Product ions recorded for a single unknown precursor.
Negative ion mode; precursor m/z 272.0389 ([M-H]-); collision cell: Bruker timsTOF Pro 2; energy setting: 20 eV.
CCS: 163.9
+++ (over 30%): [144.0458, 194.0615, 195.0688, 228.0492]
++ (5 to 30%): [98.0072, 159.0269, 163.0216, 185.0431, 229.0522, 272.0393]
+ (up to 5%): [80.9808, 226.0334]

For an [M-H]- ion, the uncharged species has mass 272.0389 + 1.0073 = 273.0462 Da.
Candidates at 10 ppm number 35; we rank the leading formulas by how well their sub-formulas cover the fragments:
C14H11NO3S +0.8 ppm, 97%
C6H13ClFN5O2S -0.3 ppm, 92%
C7H17ClN3O2PS -2.1 ppm, 90%
With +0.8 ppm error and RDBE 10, C14H11NO3S fits the fragments better than the alternatives.
Annotated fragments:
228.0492 C13H10NOS-, loss of carbon dioxide (CO2)
226.0334 C13H8NOS-, loss of formic acid (or H2O + CO) (CH2O2)
144.0458 C9H6NO-, loss of C5H4O2S
98.0072 C4H4NS-, loss of C10H6O3
80.9808 C4HS-, loss of C10H9NO3
Give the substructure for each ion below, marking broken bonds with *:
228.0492 *c1csc(NC(=O)C2Cc3ccccc32)c1
226.0334 *c1csc(NC(=O)C2Cc3ccccc32)c1
144.0458 *NC(=O)C1Cc2ccccc21
98.0072 *Nc1cc(*)cs1
These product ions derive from O=C(O)c1csc(NC(=O)C2Cc3ccccc32)c1, molecular formula C14H11NO3S.
